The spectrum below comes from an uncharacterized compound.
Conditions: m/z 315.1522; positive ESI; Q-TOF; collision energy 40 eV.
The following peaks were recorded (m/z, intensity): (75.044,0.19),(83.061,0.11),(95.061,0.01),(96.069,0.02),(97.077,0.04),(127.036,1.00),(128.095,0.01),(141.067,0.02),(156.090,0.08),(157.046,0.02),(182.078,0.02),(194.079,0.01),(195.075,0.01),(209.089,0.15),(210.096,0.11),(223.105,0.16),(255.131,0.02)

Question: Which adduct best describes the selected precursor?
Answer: [M+H]+
Question: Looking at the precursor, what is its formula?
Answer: C15H21F2N2O3+
Question: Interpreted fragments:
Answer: 223.105 C12H13F2N2+; 127.036 C7H5F2+; 75.044 C3H7O2+
Question: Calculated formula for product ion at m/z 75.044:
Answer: C3H7O2+
Question: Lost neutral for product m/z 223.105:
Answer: C3H8O3
Question: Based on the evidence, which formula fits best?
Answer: C15H20F2N2O3
Question: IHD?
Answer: 6
Question: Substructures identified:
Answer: amide; methoxy; tertiary amine; benzene ring; piperazine; aryl fluoride
Question: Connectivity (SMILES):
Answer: COC(OC)C(=O)N1CCN(Cc2c(F)cccc2F)CC1
